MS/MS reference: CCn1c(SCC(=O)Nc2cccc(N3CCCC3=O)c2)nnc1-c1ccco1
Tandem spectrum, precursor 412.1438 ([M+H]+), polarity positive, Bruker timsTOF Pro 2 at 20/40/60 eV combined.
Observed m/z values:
mz,intensity
412.1449,77
238.0466,6
236.0496,100
208.0545,6
194.0389,20
180.0233,6
177.1025,4
149.0350,13
122.0603,14
121.0400,30
95.0132,9
94.0291,43
Ion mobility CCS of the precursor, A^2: 187.8
